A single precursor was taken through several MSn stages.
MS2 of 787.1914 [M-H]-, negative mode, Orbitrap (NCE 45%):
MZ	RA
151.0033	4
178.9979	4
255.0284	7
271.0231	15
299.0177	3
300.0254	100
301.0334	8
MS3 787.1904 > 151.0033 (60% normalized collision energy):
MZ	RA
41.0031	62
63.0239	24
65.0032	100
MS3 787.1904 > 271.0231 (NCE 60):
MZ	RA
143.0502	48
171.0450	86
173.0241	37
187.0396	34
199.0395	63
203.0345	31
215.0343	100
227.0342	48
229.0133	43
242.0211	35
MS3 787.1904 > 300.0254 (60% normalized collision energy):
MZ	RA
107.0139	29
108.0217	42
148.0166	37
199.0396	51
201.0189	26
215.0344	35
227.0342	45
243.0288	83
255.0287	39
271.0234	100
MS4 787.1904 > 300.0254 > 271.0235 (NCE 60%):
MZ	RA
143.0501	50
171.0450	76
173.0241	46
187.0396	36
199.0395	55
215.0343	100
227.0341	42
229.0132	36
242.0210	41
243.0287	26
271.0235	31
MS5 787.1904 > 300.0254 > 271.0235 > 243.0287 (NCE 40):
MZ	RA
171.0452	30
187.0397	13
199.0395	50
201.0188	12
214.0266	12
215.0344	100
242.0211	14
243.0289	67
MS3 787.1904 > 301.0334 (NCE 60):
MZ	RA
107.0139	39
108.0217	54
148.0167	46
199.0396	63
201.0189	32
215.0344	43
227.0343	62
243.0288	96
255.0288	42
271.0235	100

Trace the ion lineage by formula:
C33H39O22- -(C19H32O16)-> C14H7O6-
C33H39O22- -(C18H31O15)-> C15H8O7- -(CHO)-> C14H7O6- -(CO)-> C13H7O5-
C33H39O22- -(C18H30O15)-> C15H9O7-
Question: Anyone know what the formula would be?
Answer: C33H40O22
Question: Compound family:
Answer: Flavonoid glycosides
Question: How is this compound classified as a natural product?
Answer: Shikimates and Phenylpropanoids / Flavonoids / Flavonols
Question: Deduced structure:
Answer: O=c1c(OC2OC(CO)C(O)C(O)C2OC2OC(CO)C(O)C(O)C2OC2OC(CO)C(O)C(O)C2O)c(-c2ccc(O)c(O)c2)oc2cc(O)cc(O)c12
